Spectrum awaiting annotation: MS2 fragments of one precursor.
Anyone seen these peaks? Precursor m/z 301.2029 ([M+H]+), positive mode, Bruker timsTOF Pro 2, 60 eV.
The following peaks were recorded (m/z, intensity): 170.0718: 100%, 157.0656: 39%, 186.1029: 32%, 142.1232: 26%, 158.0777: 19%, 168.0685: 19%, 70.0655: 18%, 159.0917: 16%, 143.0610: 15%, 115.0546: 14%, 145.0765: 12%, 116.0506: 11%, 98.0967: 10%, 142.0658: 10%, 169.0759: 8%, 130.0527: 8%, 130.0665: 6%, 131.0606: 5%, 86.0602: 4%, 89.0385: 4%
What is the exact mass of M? 300.1950
Composition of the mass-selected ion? C17H25N4O+
Top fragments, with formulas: 186.1029 C11H12N3+; 170.0718 C10H8N3+; 168.0685 C11H8N2+; 145.0765 C9H9N2+; 143.0610 C9H7N2+; 142.1232 C8H16NO+; 98.0967 C6H12N+; 70.0655 C4H8N+
State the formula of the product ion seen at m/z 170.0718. C10H8N3+
Which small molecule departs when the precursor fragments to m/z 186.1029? C6H13NO
Anyone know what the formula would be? C17H24N4O
Ring/double-bond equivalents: 8
Moieties: tertiary amine; aniline nitrogen; benzene ring; morpholine; pyrimidine
Structure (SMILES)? Cc1cccc2ncnc(NCCN3CCOC(C)(C)C3)c12
